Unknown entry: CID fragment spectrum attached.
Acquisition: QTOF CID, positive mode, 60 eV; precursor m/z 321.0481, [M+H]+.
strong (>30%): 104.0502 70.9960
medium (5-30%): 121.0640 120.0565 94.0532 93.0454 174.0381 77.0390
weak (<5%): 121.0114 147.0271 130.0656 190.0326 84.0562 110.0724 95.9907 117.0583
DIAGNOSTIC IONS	77.0390 = phenyl
FORMULA	C13H12N4O2S2
SMILES	Cn1cnnc1S(=O)(=O)Cc1csc(-c2ccccc2)n1
